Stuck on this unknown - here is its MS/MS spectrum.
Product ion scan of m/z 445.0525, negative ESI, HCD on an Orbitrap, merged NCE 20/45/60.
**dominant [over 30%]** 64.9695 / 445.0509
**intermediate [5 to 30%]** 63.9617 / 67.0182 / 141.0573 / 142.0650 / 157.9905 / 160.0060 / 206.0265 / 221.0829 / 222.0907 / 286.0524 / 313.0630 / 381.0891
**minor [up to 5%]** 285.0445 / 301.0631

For [M-H]- the neutral molecule weighs 445.0525 + 1.0073 = 446.0598.
At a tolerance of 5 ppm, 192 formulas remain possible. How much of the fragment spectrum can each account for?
C15H19ClN6O4S2 0.0 ppm, 100%
C21H11FN6O3S +0.1 ppm, 100%
C14H19N6O5PS2 +0.4 ppm, 100%
C17H16F2N2O8S +0.5 ppm, 100%
C20H18N2O6S2 -1.9 ppm, 100%
Tie-break: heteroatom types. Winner C20H18N2O6S2 (-1.9 ppm, RDBE 13); runner-up C15H19ClN6O4S2 needs more element kinds.
Main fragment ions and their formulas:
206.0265 C10H8NO2S-, loss of C10H9NO4S
160.0060 C5H6NO3S-, loss of C15H11NO3S
157.9905 C5H4NO3S-, loss of C15H13NO3S
67.0182 C4H3O-, loss of C16H14N2O5S2
64.9695 HO2S-, loss of C20H16N2O4S
63.9617 O2S-, loss of C20H17N2O4S
All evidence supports C20H18N2O6S2 with the connectivity O=S(=O)(NCc1ccco1)c1cccc2c(S(=O)(=O)NCc3ccco3)cccc12.
